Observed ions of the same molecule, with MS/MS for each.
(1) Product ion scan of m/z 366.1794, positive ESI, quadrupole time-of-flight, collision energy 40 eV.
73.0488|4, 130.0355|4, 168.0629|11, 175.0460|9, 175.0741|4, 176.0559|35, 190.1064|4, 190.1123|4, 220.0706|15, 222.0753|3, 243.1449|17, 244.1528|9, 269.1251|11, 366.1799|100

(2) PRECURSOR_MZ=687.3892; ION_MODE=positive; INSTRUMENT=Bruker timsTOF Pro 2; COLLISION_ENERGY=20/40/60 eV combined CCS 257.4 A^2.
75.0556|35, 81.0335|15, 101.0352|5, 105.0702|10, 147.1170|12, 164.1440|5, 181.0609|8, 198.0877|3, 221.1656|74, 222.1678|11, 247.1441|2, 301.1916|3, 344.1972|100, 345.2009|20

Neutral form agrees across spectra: 343.1902 from 366.1794 as [M+Na]+, 343.1910 from 687.3892 as [2M+H]+.
From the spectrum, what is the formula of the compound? C19H25N3O3
Can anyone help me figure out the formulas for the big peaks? from the [2M+H]+ precursor, 344.1972 C19H26N3O3+; 221.1656 C13H21N2O+; 147.1170 C11H15+; 81.0335 C5H5O+; 75.0556 C2H7N2O+
Q: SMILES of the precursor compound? Cc1ccccc1CC(C)(C)NC(=O)CNC(=O)NCc1ccco1
